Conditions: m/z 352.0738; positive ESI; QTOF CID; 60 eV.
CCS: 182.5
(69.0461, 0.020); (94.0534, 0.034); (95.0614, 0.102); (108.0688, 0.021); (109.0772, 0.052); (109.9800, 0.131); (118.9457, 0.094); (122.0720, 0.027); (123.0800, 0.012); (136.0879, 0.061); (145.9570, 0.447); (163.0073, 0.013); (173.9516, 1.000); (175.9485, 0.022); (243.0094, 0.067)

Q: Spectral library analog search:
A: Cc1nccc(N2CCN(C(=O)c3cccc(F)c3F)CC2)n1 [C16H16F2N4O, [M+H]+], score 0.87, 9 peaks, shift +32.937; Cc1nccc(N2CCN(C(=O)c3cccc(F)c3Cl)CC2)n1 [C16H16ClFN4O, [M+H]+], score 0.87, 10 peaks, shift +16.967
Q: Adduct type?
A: [M+H]+
Q: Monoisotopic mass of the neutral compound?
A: 351.0654
Q: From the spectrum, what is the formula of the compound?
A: C15H15Cl2N5O
Q: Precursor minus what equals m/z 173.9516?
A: C9H14N4
Q: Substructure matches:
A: amide, pyridine, piperazine, pyrimidine, aryl chloride
Q: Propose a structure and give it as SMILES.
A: c1cnc(C)nc1N1CCN(C(=O)c2c(Cl)cncc2Cl)CC1
